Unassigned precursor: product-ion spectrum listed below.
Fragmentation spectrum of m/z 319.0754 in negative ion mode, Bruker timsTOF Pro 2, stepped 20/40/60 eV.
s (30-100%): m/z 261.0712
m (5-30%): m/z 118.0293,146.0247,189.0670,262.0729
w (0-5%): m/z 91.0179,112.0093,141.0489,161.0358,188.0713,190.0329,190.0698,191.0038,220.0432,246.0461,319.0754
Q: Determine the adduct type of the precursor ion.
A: [M-H]-
Q: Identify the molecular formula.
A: C15H16N2O4S
Q: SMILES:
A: CCN(C(=O)c1cccc(OCC(=O)O)c1)c1nc(C)cs1
